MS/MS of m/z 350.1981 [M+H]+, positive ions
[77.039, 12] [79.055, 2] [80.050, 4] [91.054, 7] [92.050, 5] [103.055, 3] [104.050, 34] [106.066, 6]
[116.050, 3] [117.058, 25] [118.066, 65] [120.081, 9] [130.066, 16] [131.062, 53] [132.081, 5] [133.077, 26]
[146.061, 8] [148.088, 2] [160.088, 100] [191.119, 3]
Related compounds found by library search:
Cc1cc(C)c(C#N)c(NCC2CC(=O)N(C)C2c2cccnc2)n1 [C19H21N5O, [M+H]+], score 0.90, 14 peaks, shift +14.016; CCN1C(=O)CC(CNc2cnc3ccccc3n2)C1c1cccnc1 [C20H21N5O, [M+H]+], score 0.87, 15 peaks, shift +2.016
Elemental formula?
C20H23N5O
Which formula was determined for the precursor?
C20H24N5O+
Determine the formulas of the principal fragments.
160.088 C9H10N3+, 133.077 C8H9N2+, 131.062 C8H7N2+, 118.066 C8H8N+, 104.050 C7H6N+
Mass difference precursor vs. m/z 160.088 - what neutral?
C11H14N2O
Enter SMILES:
CCN1C(=O)CC(CNc2nc(C)cc(C)c2C#N)C1c1cccnc1
Which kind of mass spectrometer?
Bruker timsTOF Pro 2
Collision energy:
60 eV
Collision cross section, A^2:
187.3
